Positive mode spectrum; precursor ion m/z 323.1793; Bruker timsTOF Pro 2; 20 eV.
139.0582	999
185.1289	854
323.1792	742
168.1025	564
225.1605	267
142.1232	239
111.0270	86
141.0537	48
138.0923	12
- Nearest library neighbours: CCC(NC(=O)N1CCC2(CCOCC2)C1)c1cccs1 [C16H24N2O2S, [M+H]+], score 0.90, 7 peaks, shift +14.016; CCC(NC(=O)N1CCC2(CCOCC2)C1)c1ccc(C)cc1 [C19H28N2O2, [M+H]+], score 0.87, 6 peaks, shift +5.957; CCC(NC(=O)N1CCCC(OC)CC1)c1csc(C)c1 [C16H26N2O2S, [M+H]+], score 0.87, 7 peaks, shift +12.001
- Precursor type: [M+H]+
- What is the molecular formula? C17H26N2O2S
- SMILES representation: CCC(NC(=O)N1CCC2(CCCOC2)C1)c1csc(C)c1
- What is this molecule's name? N-[1-(5-methylthiophen-3-yl)propyl]-7-oxa-2-azaspiro[4.5]decane-2-carboxamide
